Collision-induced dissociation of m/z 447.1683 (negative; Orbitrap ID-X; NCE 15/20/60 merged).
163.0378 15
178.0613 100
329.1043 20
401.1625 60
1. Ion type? [M+HCOO]-
2. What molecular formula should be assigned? C20H23FN4O4
3. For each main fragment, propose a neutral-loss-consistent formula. 401.1625 C20H22FN4O4-
4. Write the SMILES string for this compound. COCCCn1c(C(=O)Nc2ccc(C)c(F)c2)cc2c(=O)n(C)c(=O)n(C)c21
